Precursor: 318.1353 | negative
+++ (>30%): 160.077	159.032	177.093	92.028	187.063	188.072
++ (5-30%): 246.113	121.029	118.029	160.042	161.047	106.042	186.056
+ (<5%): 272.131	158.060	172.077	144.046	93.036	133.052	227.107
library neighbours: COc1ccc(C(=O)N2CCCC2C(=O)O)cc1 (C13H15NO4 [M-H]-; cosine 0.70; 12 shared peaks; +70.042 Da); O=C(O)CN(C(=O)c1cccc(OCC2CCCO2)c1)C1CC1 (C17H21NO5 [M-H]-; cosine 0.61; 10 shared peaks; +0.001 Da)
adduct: [M-H]-
formula: C17H21NO5
fragments: 177.093 C11H13O2-, 160.077 C10H10NO-, 92.028 C6H4O-
smiles: O=C(O)C1CCCN1C(=O)c1ccc(OCC2CCCO2)cc1
instrument: Bruker timsTOF Pro 2
collision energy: 40 eV
ccs: 183.1
